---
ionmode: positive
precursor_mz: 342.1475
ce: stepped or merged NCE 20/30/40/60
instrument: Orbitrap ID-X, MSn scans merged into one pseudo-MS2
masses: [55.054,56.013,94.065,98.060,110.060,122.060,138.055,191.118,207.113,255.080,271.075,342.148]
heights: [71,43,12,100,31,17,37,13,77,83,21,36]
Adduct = [M+H]+
Neutral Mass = 341.1409
Precursor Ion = C15H24N3O4S+
Fragments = 271.075 C11H15N2O4S+; 255.080 C11H15N2O3S+; 191.118 C11H15N2O+; 122.060 C7H8NO+; 98.060 C5H8NO+; 94.065 C6H8N+; 56.013 C2H2NO+; 55.054 C4H7+
Neutral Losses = C4H9N (pyrrolidine) to 271.075, C4H9NO (morpholine) to 255.080
Formula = C15H23N3O4S
Rdbe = 6
Groups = amide, sulfonamide, morpholine, pyrrolidine
Name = 4-{[1,2-DIMETHYL-5-(PYRROLIDINE-1-CARBONYL)-1H-PYRROL-3-YL]SULFONYL}MORPHOLINE
Smiles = C1COCCN1S(=O)(=O)c1cc(C(=O)N2CCCC2)n(C)c1C
